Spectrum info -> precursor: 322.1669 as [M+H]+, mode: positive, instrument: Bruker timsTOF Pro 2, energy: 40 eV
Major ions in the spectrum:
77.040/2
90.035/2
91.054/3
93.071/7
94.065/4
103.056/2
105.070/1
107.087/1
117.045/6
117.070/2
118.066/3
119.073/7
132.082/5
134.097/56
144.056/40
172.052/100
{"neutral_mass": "321.1590", "candidate_formulas": "C10H21ClFN9 (+1.2 ppm), C18H19N5O (+2.1 ppm), C10H23F4N5S (-4.4 ppm), C15H29ClNO2P (-8.8 ppm); 26 CHNOPSFCl formulas within 10 ppm", "formula": "C18H19N5O", "fragments": "172.052 C9H6N3O+; 144.056 C8H6N3+; 134.097 C9H12N+; 132.082 C9H10N+; 119.073 C8H9N+; 117.045 C7H5N2+; 94.065 C6H8N+; 93.071 C7H9+", "diagnostic_ions": "77.040 = phenyl", "smiles": "Cn1cccc1C1CCCN1C(=O)c1ccc(-c2ncn[nH]2)cc1"}
